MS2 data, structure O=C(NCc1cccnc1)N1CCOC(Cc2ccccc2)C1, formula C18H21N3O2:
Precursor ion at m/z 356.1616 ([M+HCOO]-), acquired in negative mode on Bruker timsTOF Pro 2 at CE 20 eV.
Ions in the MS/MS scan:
# m/e	Relative intensity [%]	label
84.0446	7	C4H6NO-
119.0506	2	C8H7O-
133.0412	13	C7H5N2O-
146.0967	9	C10H12N-
176.1083	53	C11H14NO-
310.1538	100	C18H20N3O2-
CCS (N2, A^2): 200.1
